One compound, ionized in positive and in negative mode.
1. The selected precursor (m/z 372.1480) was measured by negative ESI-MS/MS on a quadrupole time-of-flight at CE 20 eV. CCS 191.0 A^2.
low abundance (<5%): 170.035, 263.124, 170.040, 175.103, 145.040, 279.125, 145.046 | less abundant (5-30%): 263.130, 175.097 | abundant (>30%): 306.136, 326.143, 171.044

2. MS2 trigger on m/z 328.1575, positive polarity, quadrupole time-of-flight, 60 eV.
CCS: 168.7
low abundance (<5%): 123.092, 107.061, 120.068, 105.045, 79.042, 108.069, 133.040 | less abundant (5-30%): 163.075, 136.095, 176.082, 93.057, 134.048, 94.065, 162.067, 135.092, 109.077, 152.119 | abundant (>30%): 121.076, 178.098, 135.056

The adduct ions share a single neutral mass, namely 327.1498 from 372.1480 as [M+HCOO]-, 327.1502 from 328.1575 as [M+H]+.
- What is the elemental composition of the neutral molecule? C17H18FN5O
- Annotated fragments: from the [M+H]+ precursor, 178.098 C9H12N3O+, 176.082 C9H10N3O+, 163.075 C8H9N3O+, 135.056 C7H7N2O+, 121.076 C7H9N2+
- Annotation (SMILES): CN(C)c1ccc(CNC(=O)NCc2ccc(C#N)cc2F)cn1
